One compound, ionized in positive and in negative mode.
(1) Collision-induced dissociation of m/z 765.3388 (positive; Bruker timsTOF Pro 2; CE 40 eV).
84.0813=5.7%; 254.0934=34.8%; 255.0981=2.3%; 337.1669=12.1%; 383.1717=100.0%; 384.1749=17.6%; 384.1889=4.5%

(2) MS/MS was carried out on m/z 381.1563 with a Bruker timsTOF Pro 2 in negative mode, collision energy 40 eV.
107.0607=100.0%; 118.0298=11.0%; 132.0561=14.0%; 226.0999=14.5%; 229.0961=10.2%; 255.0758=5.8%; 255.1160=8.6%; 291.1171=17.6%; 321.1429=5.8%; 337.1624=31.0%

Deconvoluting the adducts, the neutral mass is 382.1658 from 765.3388 as [2M+H]+; 382.1636 from 381.1563 as [M-H]-.
{"formula": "C20H22N4O4", "fragments": "from the [2M+H]+ precursor, 383.1717 C20H23N4O4+, 337.1669 C19H21N4O2+, 254.0934 C14H12N3O2+, 84.0813 C5H10N+", "name": "1-[3-(2,4-dimethylpyrimidine-5-amido)benzoyl]piperidine-2-carboxylic acid", "smiles": "Cc1ncc(C(=O)Nc2cccc(C(=O)N3CCCCC3C(=O)O)c2)c(C)n1"}
